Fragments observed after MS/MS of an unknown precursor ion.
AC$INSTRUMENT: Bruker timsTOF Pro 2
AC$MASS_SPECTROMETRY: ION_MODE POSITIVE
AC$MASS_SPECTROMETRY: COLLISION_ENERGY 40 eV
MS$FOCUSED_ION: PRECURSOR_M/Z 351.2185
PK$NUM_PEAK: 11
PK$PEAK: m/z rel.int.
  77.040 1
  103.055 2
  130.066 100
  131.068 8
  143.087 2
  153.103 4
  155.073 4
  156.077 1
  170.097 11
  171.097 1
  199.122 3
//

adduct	[M+H]+
formula	C21H26N4O
groups	tertiary amine; benzene ring; pyridine; indole; pyrrolidine
smiles	CN(C)Cc1cc(OC2CCN(Cc3cccc4[nH]ccc34)C2)ccn1
